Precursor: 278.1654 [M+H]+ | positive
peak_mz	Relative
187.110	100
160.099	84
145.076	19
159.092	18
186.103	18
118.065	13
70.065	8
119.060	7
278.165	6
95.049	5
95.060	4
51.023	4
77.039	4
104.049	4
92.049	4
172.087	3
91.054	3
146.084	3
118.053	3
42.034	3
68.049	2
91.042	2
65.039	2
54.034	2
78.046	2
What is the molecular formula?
C18H19N3
What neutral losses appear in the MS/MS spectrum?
C7H8 (toluene) to 186.103
Which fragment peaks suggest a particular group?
91.054 = benzyl/tropylium; 77.039 = phenyl
Groups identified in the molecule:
aniline nitrogen, benzene ring, imidazole
Connectivity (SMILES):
Cc1nc(-c2cccc(NCc3ccccc3)c2)[nH]c1C
Instrument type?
Orbitrap ID-X, MSn scans merged into one pseudo-MS2
Which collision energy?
merged NCE 20/40/45/60
